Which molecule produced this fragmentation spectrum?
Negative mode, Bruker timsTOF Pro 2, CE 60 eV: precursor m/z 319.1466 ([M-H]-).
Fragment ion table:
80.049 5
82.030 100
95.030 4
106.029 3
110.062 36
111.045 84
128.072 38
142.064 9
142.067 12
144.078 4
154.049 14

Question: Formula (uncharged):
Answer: C17H21FN2O3
Question: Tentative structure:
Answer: O=C(O)C1CCC(NC(=O)N2CCC(c3ccccc3F)C2)C1
